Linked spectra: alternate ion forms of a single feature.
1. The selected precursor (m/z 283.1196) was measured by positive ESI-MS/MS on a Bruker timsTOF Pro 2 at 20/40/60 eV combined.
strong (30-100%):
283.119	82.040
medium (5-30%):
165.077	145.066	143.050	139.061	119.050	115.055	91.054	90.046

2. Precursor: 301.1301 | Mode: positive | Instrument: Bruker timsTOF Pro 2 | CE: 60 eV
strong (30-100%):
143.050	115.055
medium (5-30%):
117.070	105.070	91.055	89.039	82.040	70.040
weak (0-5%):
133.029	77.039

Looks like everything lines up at 300.1229 from 283.1196 as [M+H-H2O]+, 300.1228 from 301.1301 as [M+H]+ neutral.
Formula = C15H16N4O3
Fragments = from the [M+H]+ precursor, 143.050 C10H7O+, 117.070 C9H9+, 115.055 C9H7+, 91.055 C7H7+, 70.040 C2H4N3+
Smiles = c1(CN(C)C(=O)C2(C)Cc3ccccc3C(=O)O2)nnc[nH]1
